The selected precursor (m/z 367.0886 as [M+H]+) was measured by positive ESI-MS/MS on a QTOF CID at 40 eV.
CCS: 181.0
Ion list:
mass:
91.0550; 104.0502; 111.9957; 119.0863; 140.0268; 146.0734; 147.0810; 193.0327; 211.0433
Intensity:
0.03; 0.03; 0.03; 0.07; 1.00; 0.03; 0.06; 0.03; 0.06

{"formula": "C17H19ClN2O3S", "smiles": "CC(NS(=O)(=O)c1cccc2c1OC(C)(C)C2)c1ccc(Cl)cn1"}
